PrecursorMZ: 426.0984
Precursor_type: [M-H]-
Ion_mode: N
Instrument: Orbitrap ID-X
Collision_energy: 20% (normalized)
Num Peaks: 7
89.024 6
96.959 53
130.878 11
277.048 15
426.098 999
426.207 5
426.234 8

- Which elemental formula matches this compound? C18H25N3O3S3
- Structural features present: amide, sulfonamide, pyrrolidine, thiophene, thiazole
- What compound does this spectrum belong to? 4-[4-METHYL-5-(PYRROLIDINE-1-CARBONYL)-1,3-THIAZOL-2-YL]-N-(2-METHYLBUTAN-2-YL)THIOPHENE-2-SULFONAMIDE
- Annotated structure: CCC(C)(C)NS(=O)(=O)c1cc(-c2nc(C)c(C(=O)N3CCCC3)s2)cs1
